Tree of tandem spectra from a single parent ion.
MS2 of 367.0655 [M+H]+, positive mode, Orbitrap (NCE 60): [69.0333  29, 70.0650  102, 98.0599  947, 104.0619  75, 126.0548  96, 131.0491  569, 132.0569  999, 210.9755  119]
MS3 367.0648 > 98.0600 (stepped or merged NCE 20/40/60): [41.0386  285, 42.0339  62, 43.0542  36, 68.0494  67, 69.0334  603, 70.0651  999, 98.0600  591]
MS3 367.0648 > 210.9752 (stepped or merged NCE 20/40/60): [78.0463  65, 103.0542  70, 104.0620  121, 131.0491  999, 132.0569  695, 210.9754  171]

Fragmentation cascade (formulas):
C16H20BrN2O3+ -(C11H12BrNO2)-> C5H8NO+
C16H20BrN2O3+ -(C7H12N2O2)-> C9H8BrO+
1. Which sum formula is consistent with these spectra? C16H19BrN2O3
2. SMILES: CN(C(=O)CN1CCCC1=O)C1CCOc2ccc(Br)cc21
